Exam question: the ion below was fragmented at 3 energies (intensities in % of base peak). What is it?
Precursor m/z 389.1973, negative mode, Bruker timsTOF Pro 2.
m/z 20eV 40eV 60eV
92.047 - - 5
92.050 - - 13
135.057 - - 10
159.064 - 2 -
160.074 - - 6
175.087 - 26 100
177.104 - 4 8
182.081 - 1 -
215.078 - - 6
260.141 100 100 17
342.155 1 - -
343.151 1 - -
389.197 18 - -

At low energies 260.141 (C14H18N3O2-) dominates the spectrum; 175.087 (C10H11N2O-) does so at high energies.
Adduct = [M-H]-
Fragments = 260.141 C14H18N3O2-; 175.087 C10H11N2O-; 135.057 C7H7N2O-; 92.050 C6H6N-
Formula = C23H26N4O2
Smiles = CCN(CC(=O)Nc1cccc(C(=O)NC2CC2)c1)Cc1ccc2[nH]ccc2c1
